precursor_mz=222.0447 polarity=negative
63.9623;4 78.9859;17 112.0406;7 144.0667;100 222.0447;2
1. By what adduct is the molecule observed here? [M-H]-
2. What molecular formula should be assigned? C7H13NO5S
3. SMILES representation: COC1CC(C(=O)O)N(S(C)(=O)=O)C1
4. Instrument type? Orbitrap ID-X
5. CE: NCE 30%
